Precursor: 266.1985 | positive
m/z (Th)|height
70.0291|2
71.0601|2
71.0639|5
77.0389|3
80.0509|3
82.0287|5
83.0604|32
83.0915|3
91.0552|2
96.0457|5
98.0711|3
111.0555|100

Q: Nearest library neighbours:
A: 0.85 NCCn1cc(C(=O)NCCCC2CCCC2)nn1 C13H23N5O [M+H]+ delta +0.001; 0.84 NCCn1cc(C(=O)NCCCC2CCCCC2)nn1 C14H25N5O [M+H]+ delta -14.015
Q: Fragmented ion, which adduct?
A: [M+H]+
Q: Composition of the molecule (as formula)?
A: C13H23N5O
Q: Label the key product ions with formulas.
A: 96.0457 C5H6NO+, 82.0287 C4H4NO+
Q: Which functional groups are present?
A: amide, primary amine
Q: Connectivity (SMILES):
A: NCCn1cc(C(=O)NCCC2CCCCC2)nn1
Q: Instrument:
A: Bruker timsTOF Pro 2
Q: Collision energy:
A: 60 eV
